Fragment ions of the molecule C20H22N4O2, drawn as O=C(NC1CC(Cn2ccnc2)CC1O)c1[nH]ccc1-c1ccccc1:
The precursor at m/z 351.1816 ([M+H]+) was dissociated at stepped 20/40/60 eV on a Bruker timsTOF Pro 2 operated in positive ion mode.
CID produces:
69.045;0.13
77.039;0.03
79.055;0.06
81.058;0.03
96.081;0.28
97.065;0.03
114.092;0.10
115.055;0.22
142.066;0.19
144.082;0.03
170.061;0.67
182.129;0.41
187.087;0.03
208.108;0.04
283.145;0.09
351.182;1.00
